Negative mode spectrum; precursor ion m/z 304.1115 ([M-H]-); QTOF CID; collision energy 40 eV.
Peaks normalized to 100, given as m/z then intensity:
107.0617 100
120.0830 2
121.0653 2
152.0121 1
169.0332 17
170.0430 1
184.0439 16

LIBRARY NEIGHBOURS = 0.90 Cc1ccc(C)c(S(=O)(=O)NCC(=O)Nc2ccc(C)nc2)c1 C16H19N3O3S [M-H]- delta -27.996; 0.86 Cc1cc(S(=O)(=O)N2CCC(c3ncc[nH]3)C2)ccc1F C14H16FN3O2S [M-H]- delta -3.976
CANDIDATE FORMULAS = C15H19N3O2S (-3.3 ppm), C13H18F3N3S (+4.7 ppm), C18H15N3O2 (+7.7 ppm); 41 CHNOPSFCl formulas within 10 ppm
FORMULA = C15H19N3O2S
FRAGMENTS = 184.0439 C8H10NO2S-; 169.0332 C8H9O2S-; 107.0617 C6H7N2-
SMILES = CCc1ccc(S(=O)(=O)N2Cc3c[nH]nc3C(C)C2)cc1
